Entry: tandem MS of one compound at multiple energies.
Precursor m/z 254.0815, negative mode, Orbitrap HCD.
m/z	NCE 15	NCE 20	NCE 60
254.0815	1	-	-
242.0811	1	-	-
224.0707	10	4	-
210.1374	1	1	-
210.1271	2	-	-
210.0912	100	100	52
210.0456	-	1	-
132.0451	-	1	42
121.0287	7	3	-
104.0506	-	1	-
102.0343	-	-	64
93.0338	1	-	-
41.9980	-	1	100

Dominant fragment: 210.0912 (C14H12NO-) at low energy, 41.9980 (CNO-) at high energy.
How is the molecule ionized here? [M-H]-. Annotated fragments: 210.0912 C14H12NO-, 132.0451 C8H6NO-, 102.0343 C7H4N-, 41.9980 CNO-. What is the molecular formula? C15H13NO3. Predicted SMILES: O=C(NC(C(=O)O)c1ccccc1)c1ccccc1. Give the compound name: (R)-2-Benzamido-2-phenylacetic acid.
